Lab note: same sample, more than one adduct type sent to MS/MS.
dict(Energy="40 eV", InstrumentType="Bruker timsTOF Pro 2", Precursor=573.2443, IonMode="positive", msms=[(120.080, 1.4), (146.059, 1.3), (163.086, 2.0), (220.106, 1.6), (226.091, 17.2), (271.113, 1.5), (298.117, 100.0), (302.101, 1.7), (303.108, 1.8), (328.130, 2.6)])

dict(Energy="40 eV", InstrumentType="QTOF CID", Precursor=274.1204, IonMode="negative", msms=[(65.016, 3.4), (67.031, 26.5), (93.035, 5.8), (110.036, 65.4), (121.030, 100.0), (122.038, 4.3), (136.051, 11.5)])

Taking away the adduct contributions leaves 275.1275 from 573.2443 as [2M+Na]+; 275.1277 from 274.1204 as [M-H]-.
- Identify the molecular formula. C14H17N3O3
- Note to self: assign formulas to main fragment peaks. from the [2M+Na]+ precursor, 298.117 C14H17N3NaO3+
- SMILES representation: O(C)c1cc(CCNC(=O)c2cc[nH]n2)ccc1OC
- Identify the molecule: N-[2-(3,4-dimethoxyphenyl)ethyl]-1H-pyrazole-3-carboxamide
